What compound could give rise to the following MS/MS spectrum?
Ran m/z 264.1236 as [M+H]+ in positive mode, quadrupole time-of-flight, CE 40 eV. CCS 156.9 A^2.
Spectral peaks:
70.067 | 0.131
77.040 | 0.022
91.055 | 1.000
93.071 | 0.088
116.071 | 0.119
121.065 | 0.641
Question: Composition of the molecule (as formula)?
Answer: C14H17NO4
Question: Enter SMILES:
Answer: COc1ccccc1CC(=O)N1CCCC1C(=O)O
Question: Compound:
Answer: 1-[2-(2-methoxyphenyl)acetyl]pyrrolidine-2-carboxylic acid
